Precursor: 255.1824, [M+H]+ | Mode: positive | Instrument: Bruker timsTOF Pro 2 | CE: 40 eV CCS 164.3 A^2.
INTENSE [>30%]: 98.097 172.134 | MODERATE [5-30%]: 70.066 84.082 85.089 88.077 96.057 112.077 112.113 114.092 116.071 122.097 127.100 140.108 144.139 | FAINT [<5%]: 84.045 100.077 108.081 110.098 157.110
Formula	C12H22N4O2
Smiles	COCC1CN(Cc2cnnn2C)CC(C)(C)O1
